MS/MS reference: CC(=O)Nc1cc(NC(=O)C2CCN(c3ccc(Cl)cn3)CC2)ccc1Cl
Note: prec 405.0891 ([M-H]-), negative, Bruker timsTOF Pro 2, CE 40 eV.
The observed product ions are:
<pre>
    183.0337: 100
    147.0557: 36
    127.0074: 34
    405.0902: 21
    141.0223: 17
    147.0611: 9
    193.0548: 5
    363.0805: 4
    221.0491: 3
    369.1143: 2
    104.0370: 2
</pre>
Collision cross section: 203.8
